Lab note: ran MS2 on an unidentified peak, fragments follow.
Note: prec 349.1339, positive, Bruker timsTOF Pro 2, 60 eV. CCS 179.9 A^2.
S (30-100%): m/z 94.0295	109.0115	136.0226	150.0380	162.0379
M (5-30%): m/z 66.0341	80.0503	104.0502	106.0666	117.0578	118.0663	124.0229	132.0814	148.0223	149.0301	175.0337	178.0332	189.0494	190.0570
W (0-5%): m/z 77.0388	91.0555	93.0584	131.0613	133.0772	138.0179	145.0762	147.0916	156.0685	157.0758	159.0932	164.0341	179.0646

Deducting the [M+H]+ adduct from the precursor gives 349.1339 - 1.0073 = 348.1266 Da.
Within 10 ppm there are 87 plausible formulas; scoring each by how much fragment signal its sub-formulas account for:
C13H21FN4O4S -0.4 ppm, 97%
C14H25N2O4PS -1.8 ppm, 96%
C16H20N4O3S +2.9 ppm, 100%
Chosen: C16H20N4O3S. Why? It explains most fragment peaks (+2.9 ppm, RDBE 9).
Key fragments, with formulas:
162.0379 C9H8NS+, loss of C7H13N3O3
150.0380 C8H8NS+, loss of C8H13N3O3
149.0301 C8H7NS+, loss of C8H14N3O3
148.0223 C8H6NS+, loss of C8H15N3O3
136.0226 C7H6NS+, loss of C9H15N3O3
124.0229 C6H6NS+, loss of C10H15N3O3
104.0502 C7H6N+, loss of C9H15N3O3S
94.0295 C5H4NO+, loss of C11H17N3O2S
66.0341 C4H4N+, loss of C12H17N3O3S
Parts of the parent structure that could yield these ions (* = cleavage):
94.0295 *C(=O)c1ccc[nH]1
66.0341 *c1ccc[nH]1
Final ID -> c1(N2CCN(C(=O)c3ccc[nH]3)CC2)ccccc1S(=O)(=O)NC | C16H20N4O3S
